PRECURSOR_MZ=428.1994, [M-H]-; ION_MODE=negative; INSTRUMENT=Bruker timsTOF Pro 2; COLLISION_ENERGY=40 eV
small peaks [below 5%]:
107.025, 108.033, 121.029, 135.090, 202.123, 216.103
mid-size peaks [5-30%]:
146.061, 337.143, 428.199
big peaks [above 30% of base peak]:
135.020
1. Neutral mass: 429.2052
2. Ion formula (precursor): C26H26N3O3-
3. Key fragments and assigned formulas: 337.143 C19H19N3O3-; 216.103 C13H14NO2-; 146.061 C9H8NO-; 135.020 C6H3N2O2-; 108.033 C5H4N2O-
4. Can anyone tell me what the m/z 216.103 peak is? C13H14NO2-
5. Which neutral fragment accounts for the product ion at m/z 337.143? C7H7
6. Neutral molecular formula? C26H27N3O3
7. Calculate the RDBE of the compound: 15
8. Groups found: amide, benzene ring, pyridine, piperidine
9. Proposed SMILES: CC1(C(=O)Nc2ccc(=O)n(Cc3ccccc3)c2)CCCN(C(=O)c2ccccc2)C1
10. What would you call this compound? 1-benzoyl-N-(1-benzyl-6-oxo-1,6-dihydropyridin-3-yl)-3-methylpiperidine-3-carboxamide
